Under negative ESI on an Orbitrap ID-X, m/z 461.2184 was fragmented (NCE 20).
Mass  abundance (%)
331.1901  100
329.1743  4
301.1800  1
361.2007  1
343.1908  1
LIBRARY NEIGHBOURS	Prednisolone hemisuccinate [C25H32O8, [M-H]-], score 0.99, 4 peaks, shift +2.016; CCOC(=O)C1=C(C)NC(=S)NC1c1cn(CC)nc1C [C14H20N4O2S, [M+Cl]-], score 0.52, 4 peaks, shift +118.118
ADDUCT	[M-H]-
FORMULA	C25H34O8
GROUPS	carboxylic acid; ester; ketone; alcohol; steroid-type tetracycle
SMILES	CC12CCC(=O)C=C1CCC1C2C(O)CC2(C)C1CCC2(O)C(=O)COC(=O)CCC(=O)O
NAME	hydrocortisone hemisuccinate
